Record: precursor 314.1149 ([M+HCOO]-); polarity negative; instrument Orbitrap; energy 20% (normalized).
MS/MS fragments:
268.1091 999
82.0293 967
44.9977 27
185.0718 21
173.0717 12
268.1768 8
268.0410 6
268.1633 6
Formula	C15H15N3O2
Smiles	Cc1ccc2[nH]c(C(=O)NCc3cc(C)on3)cc2c1
